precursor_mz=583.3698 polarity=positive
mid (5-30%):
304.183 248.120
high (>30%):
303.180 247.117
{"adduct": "[2M+Na]+", "formula": "C14H24N4O2", "fragments": "247.117 C10H16N4NaO2+", "groups": "amide, morpholine", "smiles": "CC1COC(C)(C)CN1C(=O)c1ncn(C(C)(C)C)n1", "instrument": "Bruker timsTOF Pro 2", "collision_energy": "60 eV", "ccs": "257.4"}
